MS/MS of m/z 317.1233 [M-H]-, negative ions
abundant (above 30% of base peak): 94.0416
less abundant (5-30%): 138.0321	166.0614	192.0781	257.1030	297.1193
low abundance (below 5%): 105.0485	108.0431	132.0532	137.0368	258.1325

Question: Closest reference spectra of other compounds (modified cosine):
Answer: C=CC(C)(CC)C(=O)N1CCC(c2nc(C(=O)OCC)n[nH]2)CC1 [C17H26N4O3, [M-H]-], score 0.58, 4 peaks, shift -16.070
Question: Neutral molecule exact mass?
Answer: 318.1304
Question: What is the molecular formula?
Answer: C13H17F3N4O2
Question: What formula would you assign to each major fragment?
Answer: 257.1030 C11H12F3N4-; 192.0781 C9H10N3O2-; 166.0614 C7H8N3O2-; 138.0321 C5H4N3O2-; 94.0416 C4H4N3-
Question: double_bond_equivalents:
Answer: 6
Question: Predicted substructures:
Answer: ester, tertiary amine, pyrrolidine, pyrimidine, trifluoromethyl
Question: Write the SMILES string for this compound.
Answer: CCOC(=O)c1nccc(NC2CCN(CC(F)(F)F)C2)n1
Question: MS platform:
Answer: Bruker timsTOF Pro 2
Question: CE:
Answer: 40 eV
Question: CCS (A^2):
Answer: 173.6
